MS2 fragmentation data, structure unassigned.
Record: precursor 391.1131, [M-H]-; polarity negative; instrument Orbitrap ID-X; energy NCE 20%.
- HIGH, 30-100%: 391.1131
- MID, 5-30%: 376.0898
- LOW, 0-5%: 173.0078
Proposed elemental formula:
C19H21FN2O4S
Deduced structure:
c12cc(NS(=O)(=O)c3ccc(F)cc3C)ccc1OCC(C)(C)C(=O)N2C
